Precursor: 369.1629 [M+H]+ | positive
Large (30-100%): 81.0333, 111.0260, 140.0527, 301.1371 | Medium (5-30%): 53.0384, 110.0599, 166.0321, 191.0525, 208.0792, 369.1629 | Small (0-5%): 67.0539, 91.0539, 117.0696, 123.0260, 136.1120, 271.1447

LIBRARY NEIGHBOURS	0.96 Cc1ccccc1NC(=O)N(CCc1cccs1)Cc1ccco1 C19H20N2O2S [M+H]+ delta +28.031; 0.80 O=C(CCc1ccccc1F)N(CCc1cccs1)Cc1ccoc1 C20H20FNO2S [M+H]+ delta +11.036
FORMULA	C21H24N2O2S
PRECURSOR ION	C21H25N2O2S+
RDBE	11
GROUPS	urea, benzene ring, furan, thiophene
SMILES	O=C(NCCCc1ccccc1)N(CCc1cccs1)Cc1ccco1
INSTRUMENT	Orbitrap ID-X
COLLISION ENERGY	merged NCE 15/20/30/60
